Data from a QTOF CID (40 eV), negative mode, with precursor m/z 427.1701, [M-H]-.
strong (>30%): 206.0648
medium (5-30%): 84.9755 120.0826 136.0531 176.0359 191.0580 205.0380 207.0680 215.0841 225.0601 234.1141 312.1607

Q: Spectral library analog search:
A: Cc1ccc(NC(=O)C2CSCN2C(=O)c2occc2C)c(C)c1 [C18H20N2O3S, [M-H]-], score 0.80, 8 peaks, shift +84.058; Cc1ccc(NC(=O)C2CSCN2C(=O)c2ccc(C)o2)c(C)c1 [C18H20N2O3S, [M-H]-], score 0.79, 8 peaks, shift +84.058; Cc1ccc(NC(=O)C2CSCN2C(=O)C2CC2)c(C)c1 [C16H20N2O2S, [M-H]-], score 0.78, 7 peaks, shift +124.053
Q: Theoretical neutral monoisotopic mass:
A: 428.1770
Q: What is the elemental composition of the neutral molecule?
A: C23H28N2O4S
Q: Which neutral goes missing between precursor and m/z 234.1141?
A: C10H11NOS
Q: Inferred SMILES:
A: COc1cc(C(=O)N2CSCC2C(=O)Nc2ccc(C)c(C)c2)ccc1OC(C)C
